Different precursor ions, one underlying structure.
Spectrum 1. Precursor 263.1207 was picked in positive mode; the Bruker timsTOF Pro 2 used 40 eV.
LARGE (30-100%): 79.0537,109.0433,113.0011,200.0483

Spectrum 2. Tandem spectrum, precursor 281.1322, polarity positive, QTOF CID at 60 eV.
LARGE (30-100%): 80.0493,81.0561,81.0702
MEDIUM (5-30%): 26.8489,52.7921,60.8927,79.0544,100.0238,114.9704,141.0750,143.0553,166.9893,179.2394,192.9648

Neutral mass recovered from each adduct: 280.1240 from 263.1207 as [M+H-H2O]+, 280.1249 from 281.1322 as [M+H]+.
Question: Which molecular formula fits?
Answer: C14H20N2O2S
Question: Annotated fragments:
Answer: from the [M+H-H2O]+ precursor, 79.0537 C6H7+
Question: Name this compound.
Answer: 1-[3-(hydroxymethyl)bicyclo[2.2.1]heptan-2-yl]-3-(5-methylthiophen-2-yl)urea
Question: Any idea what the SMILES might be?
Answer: Cc1ccc(NC(=O)NC2C3CCC(C3)C2CO)s1
